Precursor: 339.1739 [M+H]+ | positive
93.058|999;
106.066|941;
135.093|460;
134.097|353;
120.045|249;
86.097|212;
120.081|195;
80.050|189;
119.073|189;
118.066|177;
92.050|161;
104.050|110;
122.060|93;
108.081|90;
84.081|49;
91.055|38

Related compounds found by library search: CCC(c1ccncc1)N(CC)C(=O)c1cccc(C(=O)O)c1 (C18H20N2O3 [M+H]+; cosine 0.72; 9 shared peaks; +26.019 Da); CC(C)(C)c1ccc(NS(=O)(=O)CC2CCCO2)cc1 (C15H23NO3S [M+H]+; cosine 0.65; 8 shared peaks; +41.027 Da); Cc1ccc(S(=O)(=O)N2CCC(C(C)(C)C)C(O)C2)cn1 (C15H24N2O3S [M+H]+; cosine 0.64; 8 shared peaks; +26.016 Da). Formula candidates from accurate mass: C17H26N2O3S (+0.6 ppm), C12H27ClN6OS (+3.2 ppm), C16H31ClO3S (-4.8 ppm), C10H23FN8O2S (+5.2 ppm), C12H24ClFN6O2 (+9.7 ppm); 42 CHNOPSFCl formulas within 10 ppm. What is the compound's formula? C17H26N2O3S. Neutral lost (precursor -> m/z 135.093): C9H16O3S. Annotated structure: CCC(c1ccncc1)N(CC)C(=O)CS(=O)(=O)C1CCCC1. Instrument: Bruker timsTOF Pro 2. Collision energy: 60 eV. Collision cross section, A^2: 181.1.
